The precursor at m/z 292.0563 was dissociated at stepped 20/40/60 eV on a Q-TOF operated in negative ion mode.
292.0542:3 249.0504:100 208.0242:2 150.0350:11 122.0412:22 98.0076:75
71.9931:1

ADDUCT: [M-H]-
NEUTRAL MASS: 293.0634
FORMULA: C13H12FN3O2S
NEUTRAL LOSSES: CHNO (isocyanic acid) to 249.0504
RDBE: 9
SMILES: s1cc(C(=O)NC(C(N)=O)c2ccc(F)cc2)c(C)n1
